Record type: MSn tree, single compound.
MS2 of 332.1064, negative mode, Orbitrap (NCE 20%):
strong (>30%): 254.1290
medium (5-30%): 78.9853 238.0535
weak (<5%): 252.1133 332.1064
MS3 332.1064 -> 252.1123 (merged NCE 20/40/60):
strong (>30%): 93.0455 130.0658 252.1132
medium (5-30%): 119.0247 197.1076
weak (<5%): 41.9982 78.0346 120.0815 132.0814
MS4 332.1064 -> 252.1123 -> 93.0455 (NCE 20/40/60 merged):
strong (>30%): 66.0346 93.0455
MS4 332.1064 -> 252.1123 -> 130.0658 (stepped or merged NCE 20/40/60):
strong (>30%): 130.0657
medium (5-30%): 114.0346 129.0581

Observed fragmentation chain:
C16H18N3O3S- -(CH4O2S)-> C15H14N3O- -(C10H9NO)-> C5H5N2-
C16H18N3O3S- -(CH4O2S)-> C15H14N3O- -(C6H6N2O)-> C9H8N-
How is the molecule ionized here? [M-H]-. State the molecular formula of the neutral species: C16H19N3O3S. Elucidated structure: Cc1ccc(C)c(N(CC(=O)Nc2cccnc2)S(C)(=O)=O)c1.
